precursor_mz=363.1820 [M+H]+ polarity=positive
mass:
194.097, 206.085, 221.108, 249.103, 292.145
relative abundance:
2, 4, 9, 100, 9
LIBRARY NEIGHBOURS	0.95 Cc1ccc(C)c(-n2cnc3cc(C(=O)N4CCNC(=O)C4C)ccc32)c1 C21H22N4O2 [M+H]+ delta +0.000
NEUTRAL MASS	362.1743
FORMULA	C21H22N4O2
SMILES	C1C(NC(=O)c2ccc3c(c2)ncn3-c2cc(C)ccc2C)CC1C(N)=O
INSTRUMENT	Bruker timsTOF Pro 2
COLLISION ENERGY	40 eV
CCS	199.0
